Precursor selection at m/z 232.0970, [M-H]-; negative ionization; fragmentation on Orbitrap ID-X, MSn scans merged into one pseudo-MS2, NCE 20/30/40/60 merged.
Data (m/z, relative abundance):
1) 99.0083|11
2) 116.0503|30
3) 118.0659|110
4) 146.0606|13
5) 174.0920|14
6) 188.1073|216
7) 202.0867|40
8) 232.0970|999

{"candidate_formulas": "C7H16N5O2P (+0.5 ppm), C6H12FN7O2 (+2.7 ppm), C11H17F2NS (-3.0 ppm), C13H15NO3 (-3.9 ppm); 6 CHNOPSFCl formulas within 5 ppm", "formula": "C13H15NO3", "smiles": "Cc1ccc(CN2CC(C(=O)O)CC2=O)cc1"}
